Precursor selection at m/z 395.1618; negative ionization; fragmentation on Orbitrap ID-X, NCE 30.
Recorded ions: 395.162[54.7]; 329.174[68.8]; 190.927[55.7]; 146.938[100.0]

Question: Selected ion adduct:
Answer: [M+Cl]-
Question: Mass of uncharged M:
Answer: 360.1937
Question: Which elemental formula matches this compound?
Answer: C21H28O5
Question: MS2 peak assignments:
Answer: 329.174 C20H25O4-
Question: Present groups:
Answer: ketone; alcohol; steroid-type tetracycle
Question: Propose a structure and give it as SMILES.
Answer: CC12C=CC(=O)C=C1CCC1C2C(O)CC2(C)C1CCC2(O)C(=O)CO
Question: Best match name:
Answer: prednisolone
